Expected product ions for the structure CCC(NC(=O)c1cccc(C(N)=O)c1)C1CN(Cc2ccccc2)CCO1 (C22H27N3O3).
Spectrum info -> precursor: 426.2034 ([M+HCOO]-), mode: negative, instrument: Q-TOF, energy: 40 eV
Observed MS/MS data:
120.045 <24> = C7H6NO-, 163.052 <28> = C8H7N2O2-, 176.072 <2> = C10H10NO2-, 200.059 <5> = C11H8N2O2-,
229.099 <26> = C13H13N2O2-, 380.198 <100> = C22H26N3O3-
